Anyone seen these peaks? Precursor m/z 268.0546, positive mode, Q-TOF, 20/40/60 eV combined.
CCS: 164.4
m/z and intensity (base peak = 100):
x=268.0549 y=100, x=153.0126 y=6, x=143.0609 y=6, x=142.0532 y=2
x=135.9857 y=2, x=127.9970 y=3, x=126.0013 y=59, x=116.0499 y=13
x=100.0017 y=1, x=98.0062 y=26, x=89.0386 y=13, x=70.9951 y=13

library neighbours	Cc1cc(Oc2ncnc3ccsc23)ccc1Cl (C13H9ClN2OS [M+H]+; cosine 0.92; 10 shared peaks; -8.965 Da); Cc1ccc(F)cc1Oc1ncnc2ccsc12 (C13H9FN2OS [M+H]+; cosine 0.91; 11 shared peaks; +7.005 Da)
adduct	[M+H]+
neutral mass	267.0466
candidate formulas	C6H11ClFN7S (+1.5 ppm), C5H9F4N3O5 (-1.9 ppm), C14H9N3OS (+2.6 ppm), C9H15FNO3PS (-7.9 ppm), C6H8ClF2N7O (+9.9 ppm); 34 CHNOPSFCl formulas within 10 ppm
formula	C14H9N3OS
rdbe	12
smiles	Cc1cc(C#N)ccc1Oc1ncnc2ccsc12
